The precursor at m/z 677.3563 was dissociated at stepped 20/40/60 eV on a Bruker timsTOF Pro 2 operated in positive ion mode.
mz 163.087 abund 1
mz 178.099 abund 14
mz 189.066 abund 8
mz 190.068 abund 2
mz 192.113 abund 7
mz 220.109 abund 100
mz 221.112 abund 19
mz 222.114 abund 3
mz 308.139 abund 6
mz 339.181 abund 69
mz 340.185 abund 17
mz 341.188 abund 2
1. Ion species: [2M+H]+
2. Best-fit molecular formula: C19H22N4O2
3. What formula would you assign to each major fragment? 339.181 C19H23N4O2+, 308.139 C18H18N3O2+, 220.109 C11H14N3O2+, 192.113 C10H14N3O+, 189.066 C10H9N2O2+, 178.099 C9H12N3O+
4. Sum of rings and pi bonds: 11
5. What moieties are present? amide, lactam, benzene ring, pyrazole
6. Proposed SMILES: CN1C(=O)CCC(C(=O)N2Cc3ccccc3C2)C1c1cnn(C)c1
7. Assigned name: 5-(2,3-dihydro-1H-isoindole-2-carbonyl)-1-methyl-6-(1-methyl-1H-pyrazol-4-yl)piperidin-2-one
